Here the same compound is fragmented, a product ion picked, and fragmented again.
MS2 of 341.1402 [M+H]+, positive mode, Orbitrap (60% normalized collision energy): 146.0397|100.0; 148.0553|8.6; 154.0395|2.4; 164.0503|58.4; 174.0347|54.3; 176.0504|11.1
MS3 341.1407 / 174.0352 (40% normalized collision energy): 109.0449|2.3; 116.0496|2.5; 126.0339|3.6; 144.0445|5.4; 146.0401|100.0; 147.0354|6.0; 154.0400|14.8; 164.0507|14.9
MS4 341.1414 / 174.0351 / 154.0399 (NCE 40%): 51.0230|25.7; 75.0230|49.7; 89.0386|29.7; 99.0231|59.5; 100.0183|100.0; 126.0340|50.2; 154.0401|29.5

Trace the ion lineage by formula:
C18H18FN4O2+, minus C8H13N3O gives C10H5FNO+
- Candidate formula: C18H17FN4O2
- Best-matching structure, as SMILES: Cc1nc(C2CCCCN2C(=O)c2cnc3ccc(F)cc3c2)no1
